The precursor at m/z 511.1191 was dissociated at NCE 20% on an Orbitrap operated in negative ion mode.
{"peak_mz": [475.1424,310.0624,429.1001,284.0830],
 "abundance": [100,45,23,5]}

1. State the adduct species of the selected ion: [M+Cl]-
2. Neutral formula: C25H21FN4O5
3. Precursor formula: C25H21ClFN4O5-
4. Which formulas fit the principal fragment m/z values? 475.1424 C25H20FN4O5-; 429.1001 C23H14FN4O4-
5. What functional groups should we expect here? ester; amide; benzene ring; pyridine; pyrimidine; aryl fluoride
6. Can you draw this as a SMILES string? CCOC(=O)c1ccccc1NC(=O)Cn1c(=O)n(Cc2ccc(F)cc2)c(=O)c2ncccc21
